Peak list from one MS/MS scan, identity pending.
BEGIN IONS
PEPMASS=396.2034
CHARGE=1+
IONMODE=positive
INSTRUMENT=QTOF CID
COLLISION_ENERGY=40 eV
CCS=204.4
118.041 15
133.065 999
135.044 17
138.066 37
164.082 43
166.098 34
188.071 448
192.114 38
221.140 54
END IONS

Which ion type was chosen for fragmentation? [M+H]+. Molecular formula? C21H25N5O3. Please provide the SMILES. n1c(OCC)ccnc1N1CCN(Cc2ncc(-c3ccc(OC)cc3)o2)CC1.
